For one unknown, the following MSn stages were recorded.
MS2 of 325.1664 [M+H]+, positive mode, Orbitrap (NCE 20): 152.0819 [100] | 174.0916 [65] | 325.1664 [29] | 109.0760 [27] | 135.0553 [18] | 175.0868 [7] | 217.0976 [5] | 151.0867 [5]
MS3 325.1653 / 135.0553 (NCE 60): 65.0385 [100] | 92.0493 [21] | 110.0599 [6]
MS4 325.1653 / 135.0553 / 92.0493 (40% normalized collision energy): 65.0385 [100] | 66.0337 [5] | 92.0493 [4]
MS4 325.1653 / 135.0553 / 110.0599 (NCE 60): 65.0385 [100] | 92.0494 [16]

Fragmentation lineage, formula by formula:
C18H21N4O2+, minus C11H14N2O gives C7H7N2O+, minus CHNO gives C6H6N+
1. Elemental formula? C18H20N4O2
2. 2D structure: Cc1ccc(N2CC(NC(=O)Nc3cccc(C)n3)CC2=O)cc1
